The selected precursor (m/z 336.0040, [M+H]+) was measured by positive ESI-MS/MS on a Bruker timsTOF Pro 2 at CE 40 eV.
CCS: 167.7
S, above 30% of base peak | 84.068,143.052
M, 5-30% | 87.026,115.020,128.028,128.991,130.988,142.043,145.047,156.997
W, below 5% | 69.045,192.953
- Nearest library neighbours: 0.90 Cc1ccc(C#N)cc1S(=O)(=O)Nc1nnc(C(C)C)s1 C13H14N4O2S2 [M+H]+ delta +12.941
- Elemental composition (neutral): C11H11ClFN3O2S2
- What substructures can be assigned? sulfonamide, benzene ring, aryl fluoride, aryl chloride
- What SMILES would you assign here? CC(C)c1nnc(NS(=O)(=O)c2cc(F)ccc2Cl)s1
- Title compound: 2-chloro-5-fluoro-N-[5-(propan-2-yl)-1,3,4-thiadiazol-2-yl]benzene-1-sulfonamide
